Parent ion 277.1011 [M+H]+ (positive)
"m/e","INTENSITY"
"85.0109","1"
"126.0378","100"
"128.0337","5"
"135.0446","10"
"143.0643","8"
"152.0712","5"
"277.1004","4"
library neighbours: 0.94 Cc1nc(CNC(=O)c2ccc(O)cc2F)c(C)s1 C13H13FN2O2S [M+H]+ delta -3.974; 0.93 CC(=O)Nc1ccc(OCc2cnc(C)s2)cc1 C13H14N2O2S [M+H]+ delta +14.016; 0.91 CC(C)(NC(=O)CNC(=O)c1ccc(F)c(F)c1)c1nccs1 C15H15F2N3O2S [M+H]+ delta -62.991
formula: C14H16N2O2S
groups: amide; phenol; benzene ring; thiazole
smiles: Cc1ccc(O)c(C(=O)NC(C)c2csc(C)n2)c1
instrument: Bruker timsTOF Pro 2
collision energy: 20 eV
ccs: 163.8
